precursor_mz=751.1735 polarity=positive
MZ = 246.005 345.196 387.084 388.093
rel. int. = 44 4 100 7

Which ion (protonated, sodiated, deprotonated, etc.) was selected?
[2M+Na]+
What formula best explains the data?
C16H17ClN4O4
MS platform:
Bruker timsTOF Pro 2
Energy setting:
stepped 20/40/60 eV
CCS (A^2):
269.4
